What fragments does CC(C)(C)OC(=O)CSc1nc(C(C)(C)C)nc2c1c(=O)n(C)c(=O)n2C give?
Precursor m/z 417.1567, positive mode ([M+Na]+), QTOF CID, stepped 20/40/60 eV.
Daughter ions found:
141.1136 26
317.1065 54 C15H17N4O2S+
361.0951 999 C14H18N4NaO4S+
363.0919 103
417.1592 160 C18H26N4NaO4S+
Collision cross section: 203.5
